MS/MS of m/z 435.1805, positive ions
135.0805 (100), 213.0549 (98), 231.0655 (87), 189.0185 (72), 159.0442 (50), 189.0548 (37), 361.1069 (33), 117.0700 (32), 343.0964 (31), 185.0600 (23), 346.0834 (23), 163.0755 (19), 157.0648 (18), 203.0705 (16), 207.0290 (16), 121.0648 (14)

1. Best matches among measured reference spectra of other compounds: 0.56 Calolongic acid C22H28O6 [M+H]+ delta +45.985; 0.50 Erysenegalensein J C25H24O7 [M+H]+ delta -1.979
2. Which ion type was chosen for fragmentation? [M+H]+
3. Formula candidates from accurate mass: C26H26O6 (+0.7 ppm), C24H26ClF3N2 (-1.0 ppm), C16H32FO10P (+3.5 ppm); 98 CHNOPSFCl formulas within 5 ppm
4. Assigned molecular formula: C26H26O6
5. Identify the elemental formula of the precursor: C26H27O6+
6. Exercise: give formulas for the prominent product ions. 361.1069 C22H17O5+; 343.0964 C22H15O4+; 213.0549 C13H9O3+
7. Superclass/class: Isoflavans
8. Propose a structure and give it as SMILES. c1cc(O)cc(OC)c1-c1coc2c(CC=C(C)C)c3c(c(O)c2c1=O)C=CC(C)(C)O3
9. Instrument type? Orbitrap ID-X
10. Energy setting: 60% (normalized)
